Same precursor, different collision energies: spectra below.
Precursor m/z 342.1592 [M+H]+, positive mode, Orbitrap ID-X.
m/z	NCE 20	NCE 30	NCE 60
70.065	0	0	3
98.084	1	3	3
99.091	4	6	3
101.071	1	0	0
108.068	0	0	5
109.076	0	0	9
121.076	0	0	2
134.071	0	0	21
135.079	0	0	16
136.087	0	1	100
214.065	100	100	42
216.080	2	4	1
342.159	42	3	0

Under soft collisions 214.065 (C8H12N3O2S+) leads; under hard collisions 136.087 (C7H10N3+) leads.
1. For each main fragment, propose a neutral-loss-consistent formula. 214.065 C8H12N3O2S+, 136.087 C7H10N3+, 135.079 C7H9N3+, 134.071 C7H8N3+
2. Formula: C14H23N5O3S
3. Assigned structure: CN1CCN(C(=O)C2c3cnn(C)c3CCN2S(C)(=O)=O)CC1
4. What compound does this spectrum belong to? 1-{5-methanesulfonyl-1-methyl-1H,4H,5H,6H,7H-pyrazolo[4,3-c]pyridine-4-carbonyl}-4-methylpiperazine
